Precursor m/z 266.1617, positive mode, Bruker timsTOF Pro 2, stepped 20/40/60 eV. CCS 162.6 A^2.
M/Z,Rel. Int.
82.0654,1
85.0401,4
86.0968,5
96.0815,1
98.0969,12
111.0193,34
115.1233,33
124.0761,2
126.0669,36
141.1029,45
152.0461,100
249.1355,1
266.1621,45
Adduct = [M+H]+
Neutral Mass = 265.1539
Fragments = 152.0461 C6H6N3O2+, 141.1029 C7H13N2O+, 126.0669 C5H8N3O+, 115.1233 C6H15N2+, 98.0969 C6H12N+, 86.0968 C5H12N+, 85.0401 C3H5N2O+
Formula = C12H19N5O2
Groups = methoxy; secondary amine; urea; pyrrolidine; pyrimidine
Smiles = N(C(=O)NC1CCNC1(C)C)c1cc(OC)ncn1
